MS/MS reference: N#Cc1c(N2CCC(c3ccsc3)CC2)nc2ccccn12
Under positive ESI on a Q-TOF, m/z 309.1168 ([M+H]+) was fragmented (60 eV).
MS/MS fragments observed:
77.039 3
78.034 38
79.055 3
90.035 6
91.055 3
97.011 12 C5H5S+
103.030 5
105.045 4
117.045 9 C7H5N2+
123.027 4 C7H7S+
130.040 3 C7H4N3+
142.041 6 C8H4N3+
143.048 60 C8H5N3+
144.056 70 C8H6N3+
157.064 3 C9H7N3+
158.062 7
169.052 38 C9H5N4+
170.069 26
171.067 100 C9H7N4+
197.083 6 C11H9N4+
